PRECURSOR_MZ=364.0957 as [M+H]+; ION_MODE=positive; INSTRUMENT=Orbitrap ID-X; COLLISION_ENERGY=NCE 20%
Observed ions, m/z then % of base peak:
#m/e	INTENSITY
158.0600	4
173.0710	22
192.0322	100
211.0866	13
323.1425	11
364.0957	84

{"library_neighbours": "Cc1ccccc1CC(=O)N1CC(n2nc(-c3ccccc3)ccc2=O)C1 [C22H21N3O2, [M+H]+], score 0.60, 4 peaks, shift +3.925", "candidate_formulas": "C19H14ClN5O (-0.7 ppm), C11H17F4N3O4S (+2.3 ppm), C11H20F2NO8P (-2.9 ppm), C12H20ClF2NO7 (-3.3 ppm), C9H23ClN5O4PS (-3.5 ppm); 54 CHNOPSFCl formulas within 5 ppm", "formula": "C19H14ClN5O", "fragments": "211.0866 C13H11N2O+, 192.0322 C9H7ClN3+, 173.0710 C10H9N2O+", "rdbe": "15", "smiles": "c1ccccc1-c1ccc(=O)n(C2CN(c3ncc(C#N)cc3Cl)C2)n1"}
